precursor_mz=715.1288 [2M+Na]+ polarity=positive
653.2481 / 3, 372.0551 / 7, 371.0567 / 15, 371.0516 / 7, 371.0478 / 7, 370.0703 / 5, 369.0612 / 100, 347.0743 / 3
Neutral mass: 346.0696
Elemental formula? C15H14ClF3N2O2
Which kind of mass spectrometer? Bruker timsTOF Pro 2
CE: 20 eV
CCS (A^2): 251.2
